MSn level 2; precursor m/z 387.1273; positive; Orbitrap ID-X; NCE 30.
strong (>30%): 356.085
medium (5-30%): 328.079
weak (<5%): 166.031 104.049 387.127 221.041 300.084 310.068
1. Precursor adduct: [M+H]+
2. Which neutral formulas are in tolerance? C22H18N4OS (-0.3 ppm), C12H21F6N2O3P (+1.6 ppm), C13H19ClN8O4 (-4.5 ppm); 74 CHNOPSFCl formulas within 5 ppm
3. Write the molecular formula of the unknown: C22H18N4OS
4. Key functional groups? amide, benzene ring, pyridine, pyrazole
5. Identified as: Axitinib
6. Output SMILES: CNC(=O)c1ccccc1Sc1ccc2c(C=Cc3ccccn3)n[nH]c2c1
